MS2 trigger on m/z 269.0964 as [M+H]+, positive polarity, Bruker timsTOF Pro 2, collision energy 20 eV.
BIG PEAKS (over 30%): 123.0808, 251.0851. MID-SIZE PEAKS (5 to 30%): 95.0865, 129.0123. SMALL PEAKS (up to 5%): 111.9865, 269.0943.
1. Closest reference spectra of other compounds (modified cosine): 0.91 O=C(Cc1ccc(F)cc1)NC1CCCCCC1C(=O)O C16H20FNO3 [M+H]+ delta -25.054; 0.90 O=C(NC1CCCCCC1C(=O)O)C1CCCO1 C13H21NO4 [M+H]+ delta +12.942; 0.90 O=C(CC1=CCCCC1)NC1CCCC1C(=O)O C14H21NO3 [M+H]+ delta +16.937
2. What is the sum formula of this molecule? C12H16N2O3S
3. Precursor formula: C12H17N2O3S+
4. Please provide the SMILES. O=C(NC1CCCCCC1C(=O)O)c1cscn1
